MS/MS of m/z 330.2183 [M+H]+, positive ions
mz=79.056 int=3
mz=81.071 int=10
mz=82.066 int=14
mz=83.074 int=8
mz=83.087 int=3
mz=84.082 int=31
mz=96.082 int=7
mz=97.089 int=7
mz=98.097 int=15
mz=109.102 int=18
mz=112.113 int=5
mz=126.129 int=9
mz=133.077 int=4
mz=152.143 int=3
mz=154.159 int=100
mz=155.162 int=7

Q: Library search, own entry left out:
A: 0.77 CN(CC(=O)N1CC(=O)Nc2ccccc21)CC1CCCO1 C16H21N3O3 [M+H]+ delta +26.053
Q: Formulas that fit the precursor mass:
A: C19H27N3O2 (+2.1 ppm), C12H24FN9O (+6.8 ppm), C16H31N3O2S (-8.1 ppm); 19 CHNOPSFCl formulas within 10 ppm
Q: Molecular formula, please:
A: C19H27N3O2
Q: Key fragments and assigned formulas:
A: 154.159 C10H20N+; 109.102 C8H13+; 98.097 C6H12N+; 84.082 C5H10N+; 82.066 C5H8N+
Q: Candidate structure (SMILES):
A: CC(C)CC1CCCN(CC(=O)N2CC(=O)Nc3ccccc32)C1
Q: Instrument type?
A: Bruker timsTOF Pro 2
Q: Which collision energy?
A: 60 eV
Q: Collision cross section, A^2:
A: 187.9
